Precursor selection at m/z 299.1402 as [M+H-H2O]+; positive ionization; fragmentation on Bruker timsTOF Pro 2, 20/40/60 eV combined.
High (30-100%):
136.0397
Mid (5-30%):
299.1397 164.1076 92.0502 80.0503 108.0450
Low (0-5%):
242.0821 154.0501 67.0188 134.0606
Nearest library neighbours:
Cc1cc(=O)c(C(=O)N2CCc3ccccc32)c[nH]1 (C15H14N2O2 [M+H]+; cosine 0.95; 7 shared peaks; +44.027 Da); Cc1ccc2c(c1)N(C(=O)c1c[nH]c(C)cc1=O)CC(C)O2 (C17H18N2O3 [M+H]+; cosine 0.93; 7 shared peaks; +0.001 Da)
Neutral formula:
C17H20N2O4
Neutral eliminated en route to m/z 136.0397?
C10H13NO
Connectivity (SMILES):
CC(C)Oc1cncc(C(=O)N2CCOC(c3ccco3)C2)c1
